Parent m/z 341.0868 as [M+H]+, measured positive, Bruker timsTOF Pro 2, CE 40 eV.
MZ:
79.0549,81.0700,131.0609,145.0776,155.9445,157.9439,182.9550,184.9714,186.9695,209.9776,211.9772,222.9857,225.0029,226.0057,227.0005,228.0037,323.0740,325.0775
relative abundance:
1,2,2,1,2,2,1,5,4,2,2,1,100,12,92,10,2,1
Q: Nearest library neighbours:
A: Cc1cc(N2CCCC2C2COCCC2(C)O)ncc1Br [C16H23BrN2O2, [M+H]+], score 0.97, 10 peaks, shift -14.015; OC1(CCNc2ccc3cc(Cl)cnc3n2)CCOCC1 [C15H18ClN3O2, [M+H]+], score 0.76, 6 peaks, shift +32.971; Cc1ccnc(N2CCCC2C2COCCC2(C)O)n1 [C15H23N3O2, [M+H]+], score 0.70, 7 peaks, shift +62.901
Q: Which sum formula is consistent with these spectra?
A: C15H21BrN2O2
Q: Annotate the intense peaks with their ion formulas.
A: 225.0029 C9H10BrN2+; 184.9714 C6H6BrN2+
Q: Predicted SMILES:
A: CC1(O)CCOCC1C1CCCN1c1ccc(Br)cn1
